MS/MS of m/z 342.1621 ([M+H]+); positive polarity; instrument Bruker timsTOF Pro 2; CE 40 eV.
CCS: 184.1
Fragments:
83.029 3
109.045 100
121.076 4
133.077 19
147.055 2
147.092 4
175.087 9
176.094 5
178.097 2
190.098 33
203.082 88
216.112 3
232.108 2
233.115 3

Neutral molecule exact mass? 341.1540
Precursor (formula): C19H21FN3O2+
MS2 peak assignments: 203.082 C11H11N2O2+, 190.098 C10H12N3O+, 109.045 C7H6F+
To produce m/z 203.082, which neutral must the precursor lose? C8H10FN
Any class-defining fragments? 109.045 = fluorobenzyl
Give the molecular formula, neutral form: C19H20FN3O2
Putative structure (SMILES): Fc1ccccc1CN(C)C(=O)c1ccc2c(c1)NC(=O)CCN2C
